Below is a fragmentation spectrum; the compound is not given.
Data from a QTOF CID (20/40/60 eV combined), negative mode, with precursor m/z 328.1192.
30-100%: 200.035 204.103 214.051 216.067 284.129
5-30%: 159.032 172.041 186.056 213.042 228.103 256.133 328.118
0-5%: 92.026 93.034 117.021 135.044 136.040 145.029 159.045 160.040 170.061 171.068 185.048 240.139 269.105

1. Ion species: [M-H]-
2. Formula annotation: C18H19NO5
3. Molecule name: 5-({[3-(cyclopentyloxy)phenyl]formamido}methyl)furan-2-carboxylic acid
4. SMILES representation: O=C(NCc1ccc(C(=O)O)o1)c1cccc(OC2CCCC2)c1
